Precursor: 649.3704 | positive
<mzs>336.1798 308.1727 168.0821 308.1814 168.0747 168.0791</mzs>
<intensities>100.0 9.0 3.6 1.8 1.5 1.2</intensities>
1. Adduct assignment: [2M+Na]+
2. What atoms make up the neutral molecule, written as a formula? C17H23N5O
3. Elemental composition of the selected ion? C34H46N10NaO2+
4. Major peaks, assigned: 336.1798 C17H23N5NaO+
5. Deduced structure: c1(CCCc2nnnn2CC(=O)NC(C)C2CC2)ccccc1
6. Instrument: Bruker timsTOF Pro 2
7. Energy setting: 20/40/60 eV combined
8. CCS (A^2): 257.0
